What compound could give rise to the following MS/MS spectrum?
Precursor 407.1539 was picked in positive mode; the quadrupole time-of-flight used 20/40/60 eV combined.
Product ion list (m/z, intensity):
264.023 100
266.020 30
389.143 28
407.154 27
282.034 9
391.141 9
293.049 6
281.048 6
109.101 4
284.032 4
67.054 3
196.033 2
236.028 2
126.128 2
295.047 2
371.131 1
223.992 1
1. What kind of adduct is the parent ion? [M+H]+
2. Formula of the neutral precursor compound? C21H24ClFN2O3
3. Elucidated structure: O=C(NCC(O)C1CCCCC1)c1cn(C2CC2)c2cc(Cl)c(F)cc2c1=O
